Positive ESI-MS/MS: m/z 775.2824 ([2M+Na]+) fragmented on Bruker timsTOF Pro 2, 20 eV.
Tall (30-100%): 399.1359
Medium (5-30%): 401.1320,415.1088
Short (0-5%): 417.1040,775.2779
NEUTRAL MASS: 376.1457
FORMULA: C19H24N2O4S
RDBE: 9
